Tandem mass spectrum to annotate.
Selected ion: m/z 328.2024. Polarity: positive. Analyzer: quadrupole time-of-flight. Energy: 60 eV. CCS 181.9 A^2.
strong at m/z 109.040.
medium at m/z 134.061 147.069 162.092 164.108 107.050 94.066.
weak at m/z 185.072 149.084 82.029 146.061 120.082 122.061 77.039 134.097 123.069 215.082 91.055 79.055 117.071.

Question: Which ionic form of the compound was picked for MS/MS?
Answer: [M+H]+
Question: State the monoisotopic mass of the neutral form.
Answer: 327.1947
Question: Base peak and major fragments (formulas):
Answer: 147.069 C9H9NO+; 134.061 C8H8NO+; 109.040 C5H5N2O+
Question: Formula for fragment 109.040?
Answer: C5H5N2O+
Question: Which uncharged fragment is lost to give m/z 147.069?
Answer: C10H17N2O
Question: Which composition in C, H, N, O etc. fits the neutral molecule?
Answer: C19H25N3O2
Question: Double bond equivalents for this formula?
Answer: 9
Question: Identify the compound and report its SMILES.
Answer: Cc1ccc2c(c1)OC(C)CN2C(=O)c1cn(C(C)(C)C)nc1C
Question: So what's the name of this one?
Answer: 4-(1-tert-butyl-3-methyl-1H-pyrazole-4-carbonyl)-2,7-dimethyl-3,4-dihydro-2H-1,4-benzoxazine
